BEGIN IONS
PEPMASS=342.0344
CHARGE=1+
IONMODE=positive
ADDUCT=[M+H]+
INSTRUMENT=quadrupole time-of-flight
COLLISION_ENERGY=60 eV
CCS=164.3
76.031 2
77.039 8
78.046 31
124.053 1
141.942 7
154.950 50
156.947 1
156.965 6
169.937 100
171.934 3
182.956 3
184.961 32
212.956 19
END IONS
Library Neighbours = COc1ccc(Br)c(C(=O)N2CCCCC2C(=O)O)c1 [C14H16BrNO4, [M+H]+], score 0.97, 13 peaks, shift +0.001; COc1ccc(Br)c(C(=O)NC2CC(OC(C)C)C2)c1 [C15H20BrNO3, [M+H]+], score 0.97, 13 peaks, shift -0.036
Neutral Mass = 341.0263
Formula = C14H16BrNO4
Fragments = 212.956 C8H6BrO2+, 184.961 C7H6BrO+, 169.937 C6H3BrO+, 156.965 C6H6Br+, 154.950 C6H4Br+, 141.942 C5H3Br+, 78.046 C6H6+, 77.039 C6H5+
Diagnostic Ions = 77.039 = phenyl
Smiles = COc1ccc(Br)c(C(=O)NC2(C(=O)O)CCCC2)c1
